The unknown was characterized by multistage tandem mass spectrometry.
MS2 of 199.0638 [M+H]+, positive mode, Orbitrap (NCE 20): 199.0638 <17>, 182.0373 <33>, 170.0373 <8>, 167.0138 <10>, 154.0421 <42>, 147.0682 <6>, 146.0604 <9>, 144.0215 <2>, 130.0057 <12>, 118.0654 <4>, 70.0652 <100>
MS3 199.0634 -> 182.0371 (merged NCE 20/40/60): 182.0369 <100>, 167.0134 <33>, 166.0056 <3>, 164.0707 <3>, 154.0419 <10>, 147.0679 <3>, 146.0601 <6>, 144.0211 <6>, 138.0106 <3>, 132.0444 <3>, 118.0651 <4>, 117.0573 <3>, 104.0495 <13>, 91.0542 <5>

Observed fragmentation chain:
C9H12ClN2O+ -(H3N)-> C9H9ClNO+
Molecular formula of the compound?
C9H11ClN2O
SMILES:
Clc1ccc(OCC2CCN2)cn1
Structure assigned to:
Tebanicline
